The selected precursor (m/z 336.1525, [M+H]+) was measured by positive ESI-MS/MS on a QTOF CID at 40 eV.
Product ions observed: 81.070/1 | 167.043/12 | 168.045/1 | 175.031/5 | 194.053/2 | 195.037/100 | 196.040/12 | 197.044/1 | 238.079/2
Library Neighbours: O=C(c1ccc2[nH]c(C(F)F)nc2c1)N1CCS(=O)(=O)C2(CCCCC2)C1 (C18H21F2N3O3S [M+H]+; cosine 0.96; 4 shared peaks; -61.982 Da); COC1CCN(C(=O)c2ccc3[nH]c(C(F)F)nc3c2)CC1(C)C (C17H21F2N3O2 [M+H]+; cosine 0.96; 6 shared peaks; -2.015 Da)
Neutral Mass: 335.1445
Formula: C17H19F2N3O2
Fragments: 195.037 C9H5F2N2O+, 167.043 C8H5F2N2+
Smiles: O=C(c1ccc2[nH]c(C(F)F)nc2c1)N1CCOCC1C1CCC1
